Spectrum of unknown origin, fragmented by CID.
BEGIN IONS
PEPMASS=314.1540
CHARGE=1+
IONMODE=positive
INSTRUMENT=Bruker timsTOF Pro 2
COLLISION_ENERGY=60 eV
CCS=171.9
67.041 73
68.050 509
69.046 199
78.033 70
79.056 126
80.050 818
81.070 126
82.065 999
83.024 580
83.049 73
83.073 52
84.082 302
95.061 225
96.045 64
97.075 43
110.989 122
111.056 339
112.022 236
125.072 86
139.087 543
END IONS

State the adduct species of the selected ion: [M+H]+. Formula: C14H23N3O3S. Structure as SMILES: Cc1noc(C2CCCN(S(=O)(=O)CCC3CCC3)C2)n1.
